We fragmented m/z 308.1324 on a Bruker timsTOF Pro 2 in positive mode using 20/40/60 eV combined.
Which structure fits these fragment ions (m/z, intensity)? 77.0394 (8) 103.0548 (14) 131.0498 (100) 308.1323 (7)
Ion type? [M+H]+
Monoisotopic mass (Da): 307.1242
Formulas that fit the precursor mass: C16H21NO3S (+3.0 ppm), C13H20ClF2N3O (-3.8 ppm), C10H21ClF3N3O2 (-7.5 ppm), C13H17N5O4 (-9.5 ppm); 30 CHNOPSFCl formulas within 10 ppm
Proposed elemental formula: C16H21NO3S
Main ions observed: 131.0498 C9H7O+; 103.0548 C8H7+; 77.0394 C6H5+
Diagnostic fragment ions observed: 77.0394 = phenyl
List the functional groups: sulfone; tertiary amine; benzene ring; furan
Structural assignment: CC1(C)CCN(Cc2coc3ccccc23)CCS1(=O)=O
